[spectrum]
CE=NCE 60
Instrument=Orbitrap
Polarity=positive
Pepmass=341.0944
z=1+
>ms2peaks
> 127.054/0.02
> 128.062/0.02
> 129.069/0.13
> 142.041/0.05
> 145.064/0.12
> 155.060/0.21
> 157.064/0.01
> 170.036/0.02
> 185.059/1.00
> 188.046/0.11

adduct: [M+H]+
formula: C18H16N2O3S
smiles: CNC(=O)c1ccsc1NC(=O)c1cc2ccccc2cc1OC
